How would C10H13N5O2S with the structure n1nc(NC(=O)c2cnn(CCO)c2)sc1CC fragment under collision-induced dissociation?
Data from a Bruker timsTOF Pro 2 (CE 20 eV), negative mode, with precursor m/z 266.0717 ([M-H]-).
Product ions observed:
Big peaks, 30-100% | 179.058, 266.072 [C10H12N5O2S-]
Mid-size peaks, 5-30% | 111.057 [C5H7N2O-], 128.029 [C4H6N3S-], 236.061 [C9H10N5OS-]
Small peaks, 0-5% | 81.046 [C4H5N2-], 149.047, 209.050, 222.045 [C8H8N5OS-]
